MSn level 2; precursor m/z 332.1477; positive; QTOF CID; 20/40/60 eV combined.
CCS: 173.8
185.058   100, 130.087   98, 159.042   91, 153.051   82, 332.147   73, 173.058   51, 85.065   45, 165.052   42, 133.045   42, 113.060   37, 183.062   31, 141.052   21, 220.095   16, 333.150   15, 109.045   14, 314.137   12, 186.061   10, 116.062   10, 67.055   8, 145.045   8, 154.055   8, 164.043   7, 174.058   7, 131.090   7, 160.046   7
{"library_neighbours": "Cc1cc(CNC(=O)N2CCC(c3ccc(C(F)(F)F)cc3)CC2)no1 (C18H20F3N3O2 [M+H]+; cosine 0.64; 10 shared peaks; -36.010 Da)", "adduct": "[M+H]+", "neutral_mass": "331.1395", "formula": "C16H20F3NO3", "fragments": "185.058 C10H8F3+, 159.042 C8H6F3+, 130.087 C6H12NO2+", "groups": "amide, alcohol, benzene ring, trifluoromethyl", "smiles": "C(CO)C(NC(=O)C1CCOCC1)c1cccc(C(F)(F)F)c1"}
